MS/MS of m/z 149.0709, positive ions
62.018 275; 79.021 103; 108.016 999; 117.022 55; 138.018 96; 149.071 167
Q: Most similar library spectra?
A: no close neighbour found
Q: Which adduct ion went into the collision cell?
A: [M+H-H2O]+
Q: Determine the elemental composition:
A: C8H10N2O2
Q: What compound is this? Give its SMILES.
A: O=C(O)c1ncn2c1CCCC2
Q: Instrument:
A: Orbitrap ID-X
Q: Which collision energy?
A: 20% (normalized)
